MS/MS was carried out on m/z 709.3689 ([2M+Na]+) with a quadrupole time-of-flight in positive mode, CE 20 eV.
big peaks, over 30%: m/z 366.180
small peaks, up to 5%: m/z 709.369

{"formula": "C19H25N3O3", "precursor_ion": "C38H50N6NaO6+", "fragments": "366.180 C19H25N3NaO3+"}
